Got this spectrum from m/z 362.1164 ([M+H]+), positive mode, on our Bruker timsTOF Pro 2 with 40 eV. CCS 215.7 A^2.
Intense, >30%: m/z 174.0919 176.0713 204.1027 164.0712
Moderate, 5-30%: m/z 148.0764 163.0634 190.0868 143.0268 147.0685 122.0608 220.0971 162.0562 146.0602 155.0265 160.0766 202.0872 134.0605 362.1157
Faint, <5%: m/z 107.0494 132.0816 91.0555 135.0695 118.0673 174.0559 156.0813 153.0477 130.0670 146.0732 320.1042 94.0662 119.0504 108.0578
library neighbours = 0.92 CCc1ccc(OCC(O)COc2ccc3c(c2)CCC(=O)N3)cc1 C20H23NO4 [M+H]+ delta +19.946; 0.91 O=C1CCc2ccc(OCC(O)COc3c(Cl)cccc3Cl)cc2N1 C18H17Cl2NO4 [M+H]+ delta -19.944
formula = C19H20ClNO4
fragments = 204.1027 C12H14NO2+; 176.0713 C10H10NO2+; 174.0919 C11H12NO+; 164.0712 C9H10NO2+; 148.0764 C9H10NO+
smiles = Cc1ccc(Cl)c(OCC(O)COc2ccc3c(c2)CCC(=O)N3)c1
